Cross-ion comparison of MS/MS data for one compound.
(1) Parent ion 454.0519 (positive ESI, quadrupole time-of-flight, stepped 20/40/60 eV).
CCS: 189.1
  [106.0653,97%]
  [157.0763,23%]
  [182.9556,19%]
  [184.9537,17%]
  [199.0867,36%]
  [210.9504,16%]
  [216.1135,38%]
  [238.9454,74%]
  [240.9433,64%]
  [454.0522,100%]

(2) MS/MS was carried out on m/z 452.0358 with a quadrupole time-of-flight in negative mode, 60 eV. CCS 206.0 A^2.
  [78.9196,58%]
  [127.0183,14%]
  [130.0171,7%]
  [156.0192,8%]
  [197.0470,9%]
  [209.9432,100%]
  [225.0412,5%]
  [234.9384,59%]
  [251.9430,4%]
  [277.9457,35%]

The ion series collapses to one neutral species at 453.0446 from 454.0519 as [M+H]+, 453.0431 from 452.0358 as [M-H]-.
Formula	C20H16BrN5O3
Fragments	from the [M-H]- precursor, 225.0412 C11H5N4O2-, 197.0470 C10H5N4O-, 127.0183 C9H3O-, 78.9196 Br-
Smiles	O=C1CCC(c2noc(-c3cc(Br)cc4[nH]c(=O)[nH]c34)n2)CN1c1ccccc1
